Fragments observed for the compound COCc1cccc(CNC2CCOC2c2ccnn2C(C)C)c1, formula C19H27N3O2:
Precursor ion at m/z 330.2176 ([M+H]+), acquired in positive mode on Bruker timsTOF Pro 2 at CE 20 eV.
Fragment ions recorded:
105.071:331[C8H9+] 135.081:423[C9H11O+] 238.135:68[C15H16N3+] 268.182:160[C17H22N3+] 270.161:120[C16H20N3O+] 280.182:62[C18H22N3+] 298.192:171[C18H24N3O+] 330.219:999[C19H28N3O2+]
Ion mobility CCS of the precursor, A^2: 185.5
